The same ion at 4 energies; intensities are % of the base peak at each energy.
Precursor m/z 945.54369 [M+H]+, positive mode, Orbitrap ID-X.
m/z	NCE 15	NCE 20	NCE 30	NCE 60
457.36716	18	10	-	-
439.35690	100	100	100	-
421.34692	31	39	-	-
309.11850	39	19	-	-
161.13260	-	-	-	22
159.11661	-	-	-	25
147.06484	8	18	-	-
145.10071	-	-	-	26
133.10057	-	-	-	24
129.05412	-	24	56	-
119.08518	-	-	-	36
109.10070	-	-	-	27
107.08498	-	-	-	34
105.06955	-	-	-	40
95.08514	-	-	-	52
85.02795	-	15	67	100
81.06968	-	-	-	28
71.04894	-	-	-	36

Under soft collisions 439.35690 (C30H47O2+) leads; under hard collisions 85.02795 (C4H5O2+) leads.
Product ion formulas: 457.36716 C30H49O3+, 439.35690 C30H47O2+, 421.34692 C30H45O+, 147.06484 C6H11O4+, 145.10071 C11H13+, 133.10057 C10H13+, 129.05412 C6H9O3+, 119.08518 C9H11+
Which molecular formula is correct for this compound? C48H80O18
Name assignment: Nepasaikosaponin k
Predicted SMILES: CC1OC(OC2C(COC3OC(CO)C(O)C(O)C3O)OC(OC3CCC4(C)C(CCC5(C)C4CC=C4C6CC(C)(C)CCC6(CO)C(O)CC45C)C3(C)CO)C(O)C2O)C(O)C(O)C1O
